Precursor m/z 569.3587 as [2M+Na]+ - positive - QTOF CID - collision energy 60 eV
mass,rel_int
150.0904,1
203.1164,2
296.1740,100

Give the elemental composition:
C16H23N3O
What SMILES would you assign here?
O=C(CN(Cc1ccccn1)C1CC1)N1CCCCC1
What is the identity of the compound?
2-{cyclopropyl[(pyridin-2-yl)methyl]amino}-1-(piperidin-1-yl)ethan-1-one
